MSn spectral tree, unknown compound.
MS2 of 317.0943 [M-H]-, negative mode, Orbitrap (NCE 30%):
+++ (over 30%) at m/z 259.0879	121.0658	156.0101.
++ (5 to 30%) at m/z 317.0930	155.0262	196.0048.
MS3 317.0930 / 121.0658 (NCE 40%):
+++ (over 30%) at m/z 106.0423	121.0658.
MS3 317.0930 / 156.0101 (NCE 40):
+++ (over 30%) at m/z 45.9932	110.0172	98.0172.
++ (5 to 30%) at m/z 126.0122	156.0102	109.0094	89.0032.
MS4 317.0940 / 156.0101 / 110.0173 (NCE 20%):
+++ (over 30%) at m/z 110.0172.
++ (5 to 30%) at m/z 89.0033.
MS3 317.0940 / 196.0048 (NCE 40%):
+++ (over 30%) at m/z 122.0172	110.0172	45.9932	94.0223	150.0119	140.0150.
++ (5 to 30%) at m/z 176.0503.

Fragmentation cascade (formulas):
C16H14FN2O4-, minus C8H5FN2O3 gives C8H9O-
C16H14FN2O4-, minus C8H11N gives C8H3FNO4-
- State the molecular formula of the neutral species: C16H15FN2O4
- Tentative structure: CCc1ccc(OCC(=O)Nc2ccc(F)c([N+](=O)[O-])c2)cc1
